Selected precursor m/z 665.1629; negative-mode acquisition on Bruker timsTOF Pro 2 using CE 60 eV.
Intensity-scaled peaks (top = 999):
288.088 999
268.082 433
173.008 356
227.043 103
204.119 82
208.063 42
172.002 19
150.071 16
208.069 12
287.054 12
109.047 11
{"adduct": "[2M-H]-", "formula": "C14H17F2NO4S", "fragments": "288.088 C13H16F2NO2S-, 173.008 C7H6FO2S-", "smiles": "Cc1cc(S(=O)(=O)N2CCCCC2CC(=O)O)c(F)cc1F"}
